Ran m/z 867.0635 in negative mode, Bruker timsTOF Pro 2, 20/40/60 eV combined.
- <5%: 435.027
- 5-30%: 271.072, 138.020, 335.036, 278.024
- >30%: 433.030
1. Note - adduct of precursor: [2M-H]-
2. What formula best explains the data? C17H14N4O6S2
3. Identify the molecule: 2-(4-nitrophenoxy)-N-{4-[(1,3-thiazol-2-yl)sulfamoyl]phenyl}acetamide
4. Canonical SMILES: O=C(COc1ccc([N+](=O)[O-])cc1)Nc1ccc(S(=O)(=O)Nc2nccs2)cc1
